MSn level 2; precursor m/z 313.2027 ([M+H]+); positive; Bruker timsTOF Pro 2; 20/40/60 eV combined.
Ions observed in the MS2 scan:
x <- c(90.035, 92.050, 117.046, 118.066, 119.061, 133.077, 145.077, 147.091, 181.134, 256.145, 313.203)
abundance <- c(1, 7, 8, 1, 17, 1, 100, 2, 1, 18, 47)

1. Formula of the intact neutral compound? C18H24N4O
2. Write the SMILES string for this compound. Cc1cccc2nc(CN3CCC(C(=O)NC4CC4)CC3)cn12
